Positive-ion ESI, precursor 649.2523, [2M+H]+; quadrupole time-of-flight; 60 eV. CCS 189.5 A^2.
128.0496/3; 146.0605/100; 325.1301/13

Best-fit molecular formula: C17H16N4O3. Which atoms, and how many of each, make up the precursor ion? C34H33N8O6+. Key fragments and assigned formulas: 325.1301 C17H17N4O3+; 146.0605 C9H8NO+. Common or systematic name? 2-cyclopropyl-6-oxo-N-[(1-oxo-2,3-dihydro-1H-isoindol-5-yl)methyl]-1,6-dihydropyrimidine-4-carboxamide. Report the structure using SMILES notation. O=C(NCc1ccc2c(c1)CNC2=O)c1cc(=O)[nH]c(C2CC2)n1.
